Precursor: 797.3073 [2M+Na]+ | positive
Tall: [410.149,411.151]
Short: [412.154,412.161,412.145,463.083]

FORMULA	C23H21N3O3
INSTRUMENT	Bruker timsTOF Pro 2
COLLISION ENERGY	40 eV
CCS	272.0
